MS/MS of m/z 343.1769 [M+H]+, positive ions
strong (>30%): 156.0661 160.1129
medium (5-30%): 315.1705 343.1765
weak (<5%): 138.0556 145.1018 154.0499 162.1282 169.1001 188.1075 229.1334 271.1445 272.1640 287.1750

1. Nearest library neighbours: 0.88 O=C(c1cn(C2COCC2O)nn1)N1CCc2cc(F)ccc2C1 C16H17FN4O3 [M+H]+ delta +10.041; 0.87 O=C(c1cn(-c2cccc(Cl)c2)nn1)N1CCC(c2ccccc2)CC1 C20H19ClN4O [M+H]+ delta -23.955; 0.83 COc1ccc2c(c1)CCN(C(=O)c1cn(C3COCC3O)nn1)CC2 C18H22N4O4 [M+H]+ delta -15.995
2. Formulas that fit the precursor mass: C10H24ClFN8O2 (+0.4 ppm), C17H30Cl2F2 (+1.1 ppm), C18H22N4O3 (+1.3 ppm), C15H26ClF3N2O (+3.1 ppm), C13H20F2N8O (-9.3 ppm); 49 CHNOPSFCl formulas within 10 ppm
3. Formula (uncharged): C18H22N4O3
4. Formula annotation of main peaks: 188.1075 C12H14NO+, 162.1282 C11H16N+, 160.1129 C11H14N+
5. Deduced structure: Cc1cc(C)c2c(c1)CN(C(=O)c1cn(C3COCC3O)nn1)CC2
6. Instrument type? Bruker timsTOF Pro 2
7. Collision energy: 20 eV
8. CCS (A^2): 185.8
